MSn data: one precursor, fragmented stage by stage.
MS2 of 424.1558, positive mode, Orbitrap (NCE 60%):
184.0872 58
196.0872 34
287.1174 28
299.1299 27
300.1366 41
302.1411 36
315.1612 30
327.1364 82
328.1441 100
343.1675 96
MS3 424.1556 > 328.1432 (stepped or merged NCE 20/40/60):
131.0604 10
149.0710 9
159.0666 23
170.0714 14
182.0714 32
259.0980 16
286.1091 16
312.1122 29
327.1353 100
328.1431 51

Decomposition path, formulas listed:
C20H22N7O2S+ -(CH6NO2S)-> C19H16N6+
adduct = [M+H]+
formula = C20H21N7O2S
name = VEGFR-2-IN-6
smiles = c1(Nc2nccc(N(C)c3ccc4c(C)[nH]nc4c3)n2)ccc(C)c(S(N)(=O)=O)c1
